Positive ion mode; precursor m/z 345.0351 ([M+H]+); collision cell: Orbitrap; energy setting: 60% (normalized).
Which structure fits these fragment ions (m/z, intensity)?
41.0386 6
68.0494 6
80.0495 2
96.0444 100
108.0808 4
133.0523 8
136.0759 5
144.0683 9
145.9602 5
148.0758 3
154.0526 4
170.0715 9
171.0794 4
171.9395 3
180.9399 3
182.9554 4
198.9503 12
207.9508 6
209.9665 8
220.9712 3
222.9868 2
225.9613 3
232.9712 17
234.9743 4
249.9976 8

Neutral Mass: 344.0273
Formula: C15H13BrN4O
Smiles: N#Cc1cc(Br)cnc1N1CC(COc2cccnc2)C1
Name: 5-bromo-2-{3-[(pyridin-3-yloxy)methyl]azetidin-1-yl}pyridine-3-carbonitrile
